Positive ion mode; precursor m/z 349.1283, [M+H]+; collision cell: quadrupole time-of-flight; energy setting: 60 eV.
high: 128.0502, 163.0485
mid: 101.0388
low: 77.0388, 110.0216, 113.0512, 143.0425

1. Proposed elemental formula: C17H15F3N4O
2. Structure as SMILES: n1(CC(F)(F)F)ccnc1CN(C)C(=O)c1ccc2ccccc2n1
